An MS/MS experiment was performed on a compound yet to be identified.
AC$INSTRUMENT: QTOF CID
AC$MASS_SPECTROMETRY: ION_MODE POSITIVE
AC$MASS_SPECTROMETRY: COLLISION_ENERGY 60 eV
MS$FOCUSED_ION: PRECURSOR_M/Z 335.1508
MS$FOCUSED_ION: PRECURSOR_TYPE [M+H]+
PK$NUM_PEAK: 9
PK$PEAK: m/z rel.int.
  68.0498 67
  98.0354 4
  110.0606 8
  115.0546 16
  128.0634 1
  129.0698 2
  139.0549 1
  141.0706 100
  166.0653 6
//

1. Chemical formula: C19H18N4O2
2. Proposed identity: N-[(3,5-dimethyl-1,2-oxazol-4-yl)methyl]-5-[(naphthalen-2-yl)methyl]-1,3,4-oxadiazol-2-amine
3. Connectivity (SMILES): Cc1noc(C)c1CNc1nnc(Cc2ccc3ccccc3c2)o1
